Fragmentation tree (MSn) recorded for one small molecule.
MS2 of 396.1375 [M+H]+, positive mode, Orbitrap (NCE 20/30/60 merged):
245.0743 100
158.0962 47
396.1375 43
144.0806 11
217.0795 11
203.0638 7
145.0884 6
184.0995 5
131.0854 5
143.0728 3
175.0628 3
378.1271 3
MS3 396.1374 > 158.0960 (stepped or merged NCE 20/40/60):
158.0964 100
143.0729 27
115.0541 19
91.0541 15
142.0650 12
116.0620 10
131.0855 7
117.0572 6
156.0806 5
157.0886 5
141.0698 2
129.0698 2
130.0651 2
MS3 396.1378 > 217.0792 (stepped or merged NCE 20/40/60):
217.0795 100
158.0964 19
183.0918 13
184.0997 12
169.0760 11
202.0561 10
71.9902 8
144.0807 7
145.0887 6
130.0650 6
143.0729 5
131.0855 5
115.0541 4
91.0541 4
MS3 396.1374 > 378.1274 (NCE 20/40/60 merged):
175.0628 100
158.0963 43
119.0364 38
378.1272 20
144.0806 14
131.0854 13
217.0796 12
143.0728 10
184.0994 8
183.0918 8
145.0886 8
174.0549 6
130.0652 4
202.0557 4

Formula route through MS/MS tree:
C21H22N3O3S+ -(C9H9NO3)-> C12H13N2S+
C21H22N3O3S+ -(H2O)-> C21H20N3O2S+
Formula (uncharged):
C21H21N3O3S
Canonical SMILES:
Cc1cccc(-n2ccnc2SCC(=O)Nc2ccc3c(c2)OCCO3)c1C
